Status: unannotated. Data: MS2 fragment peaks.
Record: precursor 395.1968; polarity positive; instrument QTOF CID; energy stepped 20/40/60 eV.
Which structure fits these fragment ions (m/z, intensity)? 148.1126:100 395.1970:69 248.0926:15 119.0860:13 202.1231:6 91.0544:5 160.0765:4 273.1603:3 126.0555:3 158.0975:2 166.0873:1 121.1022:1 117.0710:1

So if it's [M+H]+, the molecule itself is 395.1968 - 1.0073 = 394.1895 Da.
Considering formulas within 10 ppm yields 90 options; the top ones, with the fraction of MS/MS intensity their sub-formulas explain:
C15H28ClFN6O3 -0.1 ppm, 91%
C23H26N2O4 +0.7 ppm, 98%
C21H28F2N2OS +1.2 ppm, 93%
C16H32ClN4O3P -1.3 ppm, 92%
C20H27FN2O5 -2.2 ppm, 98%
Fragment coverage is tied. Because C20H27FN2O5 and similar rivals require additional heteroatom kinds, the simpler C23H26N2O4 is chosen (+0.7 ppm; RDBE 12).
Taking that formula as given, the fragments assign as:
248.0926 C13H14NO4+, loss of C10H13N
202.1231 C13H16NO+, loss of C10H11NO3
148.1126 C10H14N+, loss of C13H13NO4
119.0860 C9H11+, loss of C14H16N2O4
91.0544 C7H7+, loss of C16H20N2O4; benzyl/tropylium
Substructures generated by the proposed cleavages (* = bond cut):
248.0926 *C(=O)CC(*)C(=O)N1CCOc2cc(O)ccc2C1
202.1231 *C1CC(=O)N(c2c(C)cc(C)cc2C)C1
148.1126 *CN(*)c1c(C)cc(C)cc1C
119.0860 *c1c(C)cc(C)cc1C
Identified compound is 4-(8-hydroxy-2,3,4,5-tetrahydro-1,4-benzoxazepine-4-carbonyl)-1-(2,4,6-trimethylphenyl)pyrrolidin-2-one; C23H26N2O4; Cc1cc(C)c(N2CC(C(=O)N3CCOc4cc(O)ccc4C3)CC2=O)c(C)c1
